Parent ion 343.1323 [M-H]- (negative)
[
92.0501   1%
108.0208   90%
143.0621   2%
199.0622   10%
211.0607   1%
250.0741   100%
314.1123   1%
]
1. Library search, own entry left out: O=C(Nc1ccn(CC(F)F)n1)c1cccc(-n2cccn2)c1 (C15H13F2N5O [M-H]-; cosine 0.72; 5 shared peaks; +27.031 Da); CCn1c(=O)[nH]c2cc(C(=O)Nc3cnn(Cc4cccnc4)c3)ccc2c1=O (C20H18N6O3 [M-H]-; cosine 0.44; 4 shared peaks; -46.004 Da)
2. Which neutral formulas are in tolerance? C19H16N6O (+3.0 ppm), C15H21F5O3 (-4.4 ppm), C9H22FN6O5P (+6.5 ppm); 67 CHNOPSFCl formulas within 10 ppm
3. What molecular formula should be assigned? C19H16N6O
4. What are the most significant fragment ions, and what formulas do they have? 250.0741 C13H8N5O-; 199.0622 C10H7N4O-; 108.0208 C4H2N3O-
5. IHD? 15
6. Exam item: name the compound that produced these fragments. 3-(1H-pyrazol-1-yl)-N-{1-[(pyridin-4-yl)methyl]-1H-pyrazol-3-yl}benzamide
7. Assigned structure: O=C(Nc1ccn(Cc2ccncc2)n1)c1cccc(-n2cccn2)c1
8. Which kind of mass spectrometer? Bruker timsTOF Pro 2
9. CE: 40 eV
10. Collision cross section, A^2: 193.6
